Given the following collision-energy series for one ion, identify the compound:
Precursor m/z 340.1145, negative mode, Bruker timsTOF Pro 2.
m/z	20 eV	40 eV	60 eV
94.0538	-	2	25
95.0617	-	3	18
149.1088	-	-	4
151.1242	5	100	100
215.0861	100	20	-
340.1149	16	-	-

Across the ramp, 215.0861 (C9H15N2O2S-) is the base peak at the low end and 151.1242 (C9H15N2-) at the high end.
Determine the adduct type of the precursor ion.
[M-H]-
Main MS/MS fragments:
215.0861 C9H15N2O2S-; 151.1242 C9H15N2-; 95.0617 C5H7N2-; 94.0538 C5H6N2-
What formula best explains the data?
C15H20FN3O3S
Molecular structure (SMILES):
Cc1nn(CC(C)C)c(C)c1S(=O)(=O)Nc1c(O)cccc1F
Which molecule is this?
N-(2-fluoro-6-hydroxyphenyl)-3,5-dimethyl-1-(2-methylpropyl)-1H-pyrazole-4-sulfonamide
